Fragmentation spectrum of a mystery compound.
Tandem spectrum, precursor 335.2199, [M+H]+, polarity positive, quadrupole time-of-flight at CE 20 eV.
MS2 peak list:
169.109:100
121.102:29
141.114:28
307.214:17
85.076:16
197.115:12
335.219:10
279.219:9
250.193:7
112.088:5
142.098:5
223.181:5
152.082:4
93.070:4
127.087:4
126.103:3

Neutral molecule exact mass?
334.2117
The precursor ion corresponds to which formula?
C16H27N6O2+
Identify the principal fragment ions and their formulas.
197.115 C7H13N6O+; 121.102 C9H13+; 85.076 C4H9N2+
m/z 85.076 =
C4H9N2+
Precursor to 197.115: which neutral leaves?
C9H14O
Formula:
C16H26N6O2
Double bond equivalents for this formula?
7
Detected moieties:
amide; piperazine
Structural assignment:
O=C(CCC1CCCCC1)N1CCN(C(=O)Cn2cnnn2)CC1
